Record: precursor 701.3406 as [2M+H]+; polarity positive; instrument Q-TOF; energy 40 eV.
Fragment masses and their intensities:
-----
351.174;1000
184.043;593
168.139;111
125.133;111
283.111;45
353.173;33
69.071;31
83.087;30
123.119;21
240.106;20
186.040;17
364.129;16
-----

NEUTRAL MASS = 350.1664
FORMULA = C18H26N2O3S
FRAGMENTS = 184.043 C8H10NO2S+, 168.139 C10H18NO+, 125.133 C9H17+
SMILES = CC(C)=CC1C(C(=O)NC(C)c2ccc(S(N)(=O)=O)cc2)C1(C)C
NAME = 2,2-dimethyl-3-(2-methylprop-1-en-1-yl)-N-[1-(4-sulfamoylphenyl)ethyl]cyclopropane-1-carboxamide
